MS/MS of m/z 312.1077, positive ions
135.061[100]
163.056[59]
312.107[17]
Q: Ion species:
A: [M+H]+
Q: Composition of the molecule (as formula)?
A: C15H18FNO3S
Q: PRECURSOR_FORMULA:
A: C15H19FNO3S+
Q: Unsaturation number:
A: 7
Q: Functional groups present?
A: amide, sulfone, benzene ring, aryl fluoride
Q: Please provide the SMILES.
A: CC1C(NC(=O)C2(c3ccccc3F)CC2)CCS1(=O)=O
Q: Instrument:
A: Bruker timsTOF Pro 2
Q: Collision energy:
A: 20 eV
Q: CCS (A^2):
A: 167.2
